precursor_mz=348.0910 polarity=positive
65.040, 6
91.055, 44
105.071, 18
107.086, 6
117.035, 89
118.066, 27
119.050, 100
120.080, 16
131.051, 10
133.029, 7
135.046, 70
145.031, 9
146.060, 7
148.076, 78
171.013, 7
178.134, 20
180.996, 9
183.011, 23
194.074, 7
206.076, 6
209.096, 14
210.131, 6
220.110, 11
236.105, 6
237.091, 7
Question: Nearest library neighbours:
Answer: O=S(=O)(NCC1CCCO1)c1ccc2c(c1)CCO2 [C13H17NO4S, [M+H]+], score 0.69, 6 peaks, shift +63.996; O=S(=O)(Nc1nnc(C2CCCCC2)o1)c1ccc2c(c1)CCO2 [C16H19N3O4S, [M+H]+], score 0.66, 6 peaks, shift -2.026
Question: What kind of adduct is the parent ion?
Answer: [M+H]+
Question: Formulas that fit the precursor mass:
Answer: C17H17NO5S (+2.8 ppm), C13H17NO10 (-4.4 ppm), C10H17F4N5S2 (-7.0 ppm), C10H9F4N9O (-8.3 ppm), C9H16ClF2N5O5 (+8.4 ppm); 83 CHNOPSFCl formulas within 10 ppm
Question: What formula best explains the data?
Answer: C17H17NO5S
Question: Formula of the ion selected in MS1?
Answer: C17H18NO5S+
Question: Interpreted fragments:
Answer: 148.076 C9H10NO+; 119.050 C8H7O+; 118.066 C8H8N+; 117.035 C8H5O+; 91.055 C7H7+
Question: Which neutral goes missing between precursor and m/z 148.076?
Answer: C8H8O4S
Question: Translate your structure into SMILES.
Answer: O=C(O)c1cccc(CCNS(=O)(=O)c2ccc3c(c2)CCO3)c1
Question: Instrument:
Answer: Bruker timsTOF Pro 2
Question: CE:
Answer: 40 eV
Question: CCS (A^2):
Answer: 186.9
